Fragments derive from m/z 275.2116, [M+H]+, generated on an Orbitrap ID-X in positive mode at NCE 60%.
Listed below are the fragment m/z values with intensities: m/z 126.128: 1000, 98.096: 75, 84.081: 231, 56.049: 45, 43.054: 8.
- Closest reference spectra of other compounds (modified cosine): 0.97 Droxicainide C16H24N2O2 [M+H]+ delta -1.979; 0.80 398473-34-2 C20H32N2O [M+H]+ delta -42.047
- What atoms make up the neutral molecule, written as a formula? C17H26N2O
- What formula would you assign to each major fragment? 126.128 C8H16N+; 98.096 C6H12N+; 84.081 C5H10N+
- Annotation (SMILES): CCCN1CCCCC1C(=O)Nc1c(C)cccc1C
- Putative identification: Ropivacaine
